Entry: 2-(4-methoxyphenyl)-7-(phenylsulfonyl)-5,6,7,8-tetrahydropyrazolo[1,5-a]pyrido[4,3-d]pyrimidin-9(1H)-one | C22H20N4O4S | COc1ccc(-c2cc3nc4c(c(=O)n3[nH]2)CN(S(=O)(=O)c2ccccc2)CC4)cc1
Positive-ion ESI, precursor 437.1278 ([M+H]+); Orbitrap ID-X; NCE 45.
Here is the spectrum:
267.1003 10%, 268.1080 100% [C15H14N3O2+], 269.1158 8%, 280.1082 7% [C16H14N3O2+], 295.1192 13% [C16H15N4O2+], 296.1266 3%, 437.1280 10% [C22H21N4O4S+]
